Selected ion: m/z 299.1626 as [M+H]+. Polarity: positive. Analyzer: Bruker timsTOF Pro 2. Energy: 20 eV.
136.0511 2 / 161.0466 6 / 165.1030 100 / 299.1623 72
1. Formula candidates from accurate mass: C15H18N6O (+3.7 ppm), C12H28ClN2O2P (-7.9 ppm), C14H22N2O5 (+8.2 ppm); 29 CHNOPSFCl formulas within 10 ppm
2. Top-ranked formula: C15H18N6O
3. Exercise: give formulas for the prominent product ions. 165.1030 C9H13N2O+; 161.0466 C7H5N4O+
4. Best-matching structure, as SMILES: Cn1nc(C(C)(C)C)cc1C(=O)Nc1ccnc2ccnn12
